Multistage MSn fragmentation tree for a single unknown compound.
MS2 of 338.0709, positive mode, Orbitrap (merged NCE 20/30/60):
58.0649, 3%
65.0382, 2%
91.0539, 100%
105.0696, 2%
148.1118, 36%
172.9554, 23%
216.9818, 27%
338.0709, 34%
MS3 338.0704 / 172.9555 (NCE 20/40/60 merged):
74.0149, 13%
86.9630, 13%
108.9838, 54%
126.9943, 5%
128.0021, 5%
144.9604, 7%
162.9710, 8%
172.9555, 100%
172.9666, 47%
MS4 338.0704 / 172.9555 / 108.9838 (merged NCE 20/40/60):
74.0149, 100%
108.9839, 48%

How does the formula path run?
C17H18Cl2NO2+, minus C10H15NO gives C7H3Cl2O+, minus CHClO gives C6H2Cl+
- Ionization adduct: [M+H]+
- Molecular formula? C17H17Cl2NO2
- Structure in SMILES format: CN(CCOC(=O)c1ccc(Cl)cc1Cl)Cc1ccccc1
